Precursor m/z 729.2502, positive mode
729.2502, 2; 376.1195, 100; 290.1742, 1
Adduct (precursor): [2M+Na]+
Determine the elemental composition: C17H23NO5S
Which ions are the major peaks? 376.1195 C17H23NNaO5S+
Which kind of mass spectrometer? Bruker timsTOF Pro 2
Which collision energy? 20/40/60 eV combined
CCS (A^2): 245.7
